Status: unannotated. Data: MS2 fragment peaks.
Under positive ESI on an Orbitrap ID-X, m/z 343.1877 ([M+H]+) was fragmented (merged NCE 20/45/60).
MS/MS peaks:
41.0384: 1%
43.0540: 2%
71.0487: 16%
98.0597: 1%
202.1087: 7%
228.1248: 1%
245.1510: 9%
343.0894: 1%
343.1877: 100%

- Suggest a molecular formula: C17H22N6O2
- Predicted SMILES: Cc1cnn(-c2cc(N3CCN(C(=O)C4CCCO4)CC3)ncn2)c1
